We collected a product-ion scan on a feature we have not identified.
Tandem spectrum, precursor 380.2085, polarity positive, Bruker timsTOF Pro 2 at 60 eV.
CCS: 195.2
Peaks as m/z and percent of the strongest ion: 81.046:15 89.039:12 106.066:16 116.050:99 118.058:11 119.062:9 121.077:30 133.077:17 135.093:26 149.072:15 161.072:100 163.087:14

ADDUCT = [M+H]+
PRECURSOR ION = C21H26N5O2+
FRAGMENTS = 161.072 C9H9N2O+; 121.077 C7H9N2+; 116.050 C8H6N+
FORMULA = C21H25N5O2
RDBE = 12
SMILES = c1cc(CNCC2CCn3ncc(C(=O)N4CCOCC4)c3C2)ccc1C#N
